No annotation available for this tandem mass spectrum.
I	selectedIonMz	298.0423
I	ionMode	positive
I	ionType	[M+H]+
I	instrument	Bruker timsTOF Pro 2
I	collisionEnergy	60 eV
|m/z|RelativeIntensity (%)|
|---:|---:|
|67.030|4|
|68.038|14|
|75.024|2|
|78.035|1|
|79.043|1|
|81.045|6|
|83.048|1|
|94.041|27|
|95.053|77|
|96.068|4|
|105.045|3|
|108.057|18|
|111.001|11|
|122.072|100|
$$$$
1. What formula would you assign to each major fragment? 122.072 C6H8N3+; 81.045 C4H5N2+; 68.038 C3H4N2+
2. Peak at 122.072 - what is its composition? C6H8N3+
3. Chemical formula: C12H12ClN3O2S
4. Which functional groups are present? sulfonamide, benzene ring, pyrazole, aryl chloride
5. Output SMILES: O=S(=O)(c1cccc(Cl)c1)N1CCCn2nccc21
